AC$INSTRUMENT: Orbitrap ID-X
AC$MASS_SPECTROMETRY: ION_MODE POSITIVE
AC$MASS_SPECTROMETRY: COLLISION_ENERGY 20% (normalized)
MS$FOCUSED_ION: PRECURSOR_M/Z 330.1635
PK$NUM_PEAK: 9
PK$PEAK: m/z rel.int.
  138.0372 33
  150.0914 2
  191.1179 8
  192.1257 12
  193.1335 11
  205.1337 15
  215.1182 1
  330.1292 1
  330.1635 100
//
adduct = [M+H]+
formula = C18H23N3OS
smiles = COc1ccccc1N1CCN(Cc2nc3c(s2)CCC3)CC1
name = 1-({4H,5H,6H-cyclopenta[d][1,3]thiazol-2-yl}methyl)-4-(2-methoxyphenyl)piperazine
